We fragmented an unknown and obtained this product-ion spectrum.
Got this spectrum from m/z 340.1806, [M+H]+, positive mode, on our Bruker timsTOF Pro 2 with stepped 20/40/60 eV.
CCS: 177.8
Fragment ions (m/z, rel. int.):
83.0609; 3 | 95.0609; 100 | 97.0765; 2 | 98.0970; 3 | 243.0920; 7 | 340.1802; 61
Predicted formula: C15H25N5O2S
Compound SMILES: Cn1nccc1CN1CCN(S(=O)(=O)N2CC3CCC2C3)CC1
